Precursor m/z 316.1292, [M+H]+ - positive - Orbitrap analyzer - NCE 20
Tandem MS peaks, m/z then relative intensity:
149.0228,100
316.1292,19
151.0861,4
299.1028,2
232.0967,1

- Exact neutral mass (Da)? 315.1219
- what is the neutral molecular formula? C16H17N3O4
- For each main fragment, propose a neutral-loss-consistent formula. 151.0861 C8H11N2O+, 149.0228 C8H5O3+
- Elucidated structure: C1(c2cc(N)on2)CCN(C(=O)c2ccc3c(c2)OCO3)CC1
- What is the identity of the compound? 3-[1-(2H-1,3-BENZODIOXOLE-5-CARBONYL)PIPERIDIN-4-YL]-1,2-OXAZOL-5-AMINE
